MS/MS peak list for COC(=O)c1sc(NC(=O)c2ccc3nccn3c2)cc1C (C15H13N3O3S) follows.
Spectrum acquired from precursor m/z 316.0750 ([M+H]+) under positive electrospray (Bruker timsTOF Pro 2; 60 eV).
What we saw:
78.034  37 | 91.042  31 | 92.037  74 | 117.045  277 |
118.053  1000
CCS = 177.9
